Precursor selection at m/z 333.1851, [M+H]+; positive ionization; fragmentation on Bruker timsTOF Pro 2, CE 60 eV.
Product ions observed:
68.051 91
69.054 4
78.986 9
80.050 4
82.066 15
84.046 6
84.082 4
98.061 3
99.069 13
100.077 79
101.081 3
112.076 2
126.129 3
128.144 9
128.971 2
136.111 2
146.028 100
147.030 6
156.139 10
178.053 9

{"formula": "C15H28N2O4S", "smiles": "O=S(C)(=O)N1CC(OC)CC1C(=O)N1CCCCC1CCC"}
